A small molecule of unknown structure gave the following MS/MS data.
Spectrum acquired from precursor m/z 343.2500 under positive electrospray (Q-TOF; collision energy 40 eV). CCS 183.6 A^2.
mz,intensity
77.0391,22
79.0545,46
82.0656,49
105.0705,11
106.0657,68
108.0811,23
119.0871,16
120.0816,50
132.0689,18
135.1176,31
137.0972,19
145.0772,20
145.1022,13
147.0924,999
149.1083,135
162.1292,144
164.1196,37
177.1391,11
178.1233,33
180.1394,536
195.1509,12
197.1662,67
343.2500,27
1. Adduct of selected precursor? [M+H]+
2. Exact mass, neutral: 342.2420
3. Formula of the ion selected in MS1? C20H31N4O+
4. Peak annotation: 180.1394 C11H18NO+, 162.1292 C11H16N+, 147.0924 C9H11N2+
5. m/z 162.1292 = C11H16N+
6. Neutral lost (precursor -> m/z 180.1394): C9H13N3
7. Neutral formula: C20H30N4O
8. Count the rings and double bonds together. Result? 8
9. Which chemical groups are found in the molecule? amide; secondary amine; piperidine; pyrimidine
10. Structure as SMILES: Cc1ncc2c(n1)CCCC2NC(=O)C1CCCC1C1CCNCC1
